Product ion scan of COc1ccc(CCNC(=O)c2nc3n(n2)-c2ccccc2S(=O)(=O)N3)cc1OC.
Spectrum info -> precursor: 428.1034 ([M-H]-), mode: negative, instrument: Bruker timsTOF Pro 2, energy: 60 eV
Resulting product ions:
66.0096[490] C2N3-
116.0378[328]
118.0294[376]
132.0327[269] C5H2N5-
133.0400[320]
156.0440[218]
157.0519[902] C8H5N4-
221.0135[1000] C8H5N4O2S-
